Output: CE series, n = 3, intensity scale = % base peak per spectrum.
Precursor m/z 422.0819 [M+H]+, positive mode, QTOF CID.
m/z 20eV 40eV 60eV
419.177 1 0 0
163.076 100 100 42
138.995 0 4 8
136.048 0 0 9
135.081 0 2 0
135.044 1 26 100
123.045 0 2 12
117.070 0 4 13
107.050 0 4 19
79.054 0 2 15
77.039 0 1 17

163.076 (C10H11O2+) dominates at low energy and 135.044 (C8H7O2+) at high energy.
MS2 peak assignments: 163.076 C10H11O2+; 135.044 C8H7O2+; 123.045 C7H7O2+; 117.070 C9H9+; 107.050 C7H7O+; 79.054 C6H7+; 77.039 C6H5+
Molecular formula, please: C20H20ClNO5S
Can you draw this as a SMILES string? O=S(=O)(c1ccc(Cl)cc1)C1(C(=O)NCc2cccc3c2OCCCO3)CC1
